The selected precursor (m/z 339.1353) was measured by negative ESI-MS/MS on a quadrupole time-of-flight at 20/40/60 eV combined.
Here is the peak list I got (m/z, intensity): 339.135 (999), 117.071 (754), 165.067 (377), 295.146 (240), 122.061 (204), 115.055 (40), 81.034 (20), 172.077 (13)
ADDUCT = [M-H]-
NEUTRAL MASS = 340.1423
FRAGMENTS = 295.146 C18H19N2O2-; 165.067 C8H9N2O2-; 117.071 C9H9-
NEUTRAL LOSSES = CO2 (carbon dioxide) to 295.146
FORMULA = C19H20N2O4
RDBE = 11
SMILES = Cc1nc(C2CC2)oc1C(=O)N1CC(C(=O)O)C(c2ccccc2)C1
